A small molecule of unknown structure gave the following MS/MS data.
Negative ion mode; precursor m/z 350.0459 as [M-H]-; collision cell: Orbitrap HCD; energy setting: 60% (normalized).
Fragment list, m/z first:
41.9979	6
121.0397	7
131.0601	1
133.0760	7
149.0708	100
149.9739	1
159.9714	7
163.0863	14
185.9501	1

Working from [M-H]-: M = 350.0459 + 1.0073 = 351.0532 Da.
Candidate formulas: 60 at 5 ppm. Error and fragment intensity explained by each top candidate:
C13H11FN5O4P -0.3 ppm, 99%
C9H12Cl2FN9O +1.7 ppm, 100%
C15H15ClN3O3P -2.2 ppm, 100%
C16H15Cl2N3O2 -2.7 ppm, 100%
Equal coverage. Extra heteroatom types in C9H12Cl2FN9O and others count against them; C16H15Cl2N3O2 stands (-2.7 ppm, RDBE 10).
Interpreting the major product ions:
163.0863 C9H11N2O-, loss of C7H3Cl2NO
159.9714 C6H4Cl2N-, loss of C10H10N2O2
149.0708 C8H9N2O-, loss of C8H5Cl2NO
133.0760 C8H9N2-, loss of C8H5Cl2NO2
121.0397 C6H5N2O-, loss of C10H9Cl2NO
Structural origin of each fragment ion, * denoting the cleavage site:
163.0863 *Cn1cnc2c(c1=O)CCCC2
159.9714 *Nc1ccc(Cl)c(Cl)c1
149.0708 *n1cnc2c(c1=O)CCCC2
Verdict: O=C(Cn1cnc2c(c1=O)CCCC2)Nc1ccc(Cl)c(Cl)c1 (formula C16H15Cl2N3O2).
